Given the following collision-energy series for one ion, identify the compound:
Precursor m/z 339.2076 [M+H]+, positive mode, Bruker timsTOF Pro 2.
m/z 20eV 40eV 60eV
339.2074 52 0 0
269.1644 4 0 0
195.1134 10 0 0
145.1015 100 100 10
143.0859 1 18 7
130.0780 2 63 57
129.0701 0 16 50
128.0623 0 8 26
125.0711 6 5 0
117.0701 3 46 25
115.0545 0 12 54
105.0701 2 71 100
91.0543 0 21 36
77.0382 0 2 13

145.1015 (C11H13+) is most intense at low collision energy but is overtaken by 105.0701 (C8H9+) at high collision energy.
fragments	195.1134 C10H15N2O2+, 145.1015 C11H13+, 143.0859 C11H11+, 130.0780 C10H10+, 129.0701 C10H9+, 128.0623 C10H8+, 117.0701 C9H9+, 115.0545 C9H7+
formula	C21H26N2O2
smiles	Cc1ccccc1C1CC(NCc2ccnc(OC3CCOC3)c2)C1
